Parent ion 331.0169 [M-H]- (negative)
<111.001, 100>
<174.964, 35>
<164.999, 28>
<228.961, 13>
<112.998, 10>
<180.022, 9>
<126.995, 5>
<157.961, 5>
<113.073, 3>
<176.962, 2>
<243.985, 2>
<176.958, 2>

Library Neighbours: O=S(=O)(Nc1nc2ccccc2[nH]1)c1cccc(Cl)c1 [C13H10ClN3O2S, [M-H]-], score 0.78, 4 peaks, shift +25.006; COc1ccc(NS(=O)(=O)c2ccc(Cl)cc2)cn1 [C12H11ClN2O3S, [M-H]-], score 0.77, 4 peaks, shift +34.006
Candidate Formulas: C9H7F2N6O4P (+2.2 ppm), C12H13ClN2O5S (+2.4 ppm), C8H12ClF2N4O4P (-3.3 ppm), C12H16Cl2F2O2S (+7.7 ppm), C10H12ClF3N2O3S (+9.8 ppm); 117 CHNOPSFCl formulas within 10 ppm
Formula: C12H13ClN2O5S
Fragments: 174.964 C6H4ClO2S-, 157.961 C6H3ClOS-, 126.995 C6H4ClO-, 113.073 C5H9N2O-
Rdbe: 7
Smiles: CC1C(=O)N(C)CN1S(=O)(=O)c1ccc(C(=O)O)cc1Cl
Instrument: Bruker timsTOF Pro 2
Collision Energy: 40 eV
Ccs: 173.8
